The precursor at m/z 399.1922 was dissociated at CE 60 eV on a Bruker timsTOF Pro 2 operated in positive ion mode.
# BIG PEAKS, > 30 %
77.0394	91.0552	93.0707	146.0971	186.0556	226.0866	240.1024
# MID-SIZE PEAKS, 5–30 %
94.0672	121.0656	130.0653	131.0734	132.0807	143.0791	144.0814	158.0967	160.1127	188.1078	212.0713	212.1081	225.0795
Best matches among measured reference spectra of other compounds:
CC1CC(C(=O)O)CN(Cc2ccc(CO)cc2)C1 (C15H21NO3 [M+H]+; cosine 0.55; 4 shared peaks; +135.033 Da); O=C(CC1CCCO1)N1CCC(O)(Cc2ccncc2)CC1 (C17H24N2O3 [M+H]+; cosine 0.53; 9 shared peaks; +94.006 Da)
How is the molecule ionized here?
[M+H]+
Mass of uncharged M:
398.1842
Formula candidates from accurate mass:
C22H26N2O5 (+1.9 ppm), C17H32FO7P (-5.1 ppm), C15H23FN8O4 (+5.8 ppm); 98 CHNOPSFCl formulas within 10 ppm
What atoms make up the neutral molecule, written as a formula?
C22H26N2O5
Product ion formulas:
146.0971 C10H12N+, 91.0552 C7H7+, 77.0394 C6H5+
Any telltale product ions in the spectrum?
77.0394 = phenyl
Enter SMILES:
C1C2(CCC2)CC1(C(=O)O)C(=O)Nc1ccc(C2(CC)CCC(=O)NC2=O)cc1
Proper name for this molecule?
2-{[4-(3-ethyl-2,6-dioxopiperidin-3-yl)phenyl]carbamoyl}spiro[3.3]heptane-2-carboxylic acid
